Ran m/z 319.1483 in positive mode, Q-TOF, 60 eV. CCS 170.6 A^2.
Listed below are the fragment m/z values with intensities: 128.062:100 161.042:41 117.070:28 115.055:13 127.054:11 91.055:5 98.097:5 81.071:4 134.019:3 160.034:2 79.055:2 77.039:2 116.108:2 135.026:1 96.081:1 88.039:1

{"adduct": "[M+H]+", "neutral_mass": "318.1402", "precursor_ion": "C17H23N2O2S+", "fragments": "161.042 C10H9S+, 98.097 C6H12N+, 81.071 C6H9+", "diagnostic_ions": "77.039 = phenyl", "formula": "C17H22N2O2S", "rdbe": "8", "groups": "alcohol; urea; benzene ring; piperidine; thiophene", "smiles": "N(C(=O)N1CCCC(CO)C1)C(C)c1csc2ccccc12"}
